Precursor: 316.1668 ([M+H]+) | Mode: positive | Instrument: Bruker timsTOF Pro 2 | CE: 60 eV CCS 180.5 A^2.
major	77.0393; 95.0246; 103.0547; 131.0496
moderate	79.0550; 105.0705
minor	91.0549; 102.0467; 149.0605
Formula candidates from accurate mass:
C11H27Cl2N5O (+0.8 ppm), C14H28ClF2NS (-1.2 ppm), C17H21N3O3 (+3.9 ppm), C12H27F2N3S2 (-6.1 ppm); 33 CHNOPSFCl formulas within 10 ppm
Composition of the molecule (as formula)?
C17H21N3O3
Precursor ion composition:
C17H22N3O3+
MS2 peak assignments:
131.0496 C9H7O+; 105.0705 C8H9+; 103.0547 C8H7+; 95.0246 C4H3N2O+; 77.0393 C6H5+
Proposed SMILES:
CC(C)(C)n1cc(C(=O)NCCc2ccc(C(=O)O)cc2)cn1
